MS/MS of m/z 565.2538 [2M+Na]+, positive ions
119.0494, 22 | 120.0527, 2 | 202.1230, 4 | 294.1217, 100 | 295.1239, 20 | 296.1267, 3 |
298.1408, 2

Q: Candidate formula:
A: C15H17N3O2
Q: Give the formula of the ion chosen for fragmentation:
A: C30H34N6NaO4+
Q: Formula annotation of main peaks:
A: 294.1217 C15H17N3NaO2+; 202.1230 C13H16NO+; 119.0494 C8H7O+
Q: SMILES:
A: Cc1ccc(C(=O)N2CCCCC2c2ncon2)cc1
Q: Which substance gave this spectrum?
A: 1-(4-methylbenzoyl)-2-(1,2,4-oxadiazol-3-yl)piperidine
Q: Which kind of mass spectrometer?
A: Bruker timsTOF Pro 2
Q: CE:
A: 20/40/60 eV combined
Q: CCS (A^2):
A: 238.6
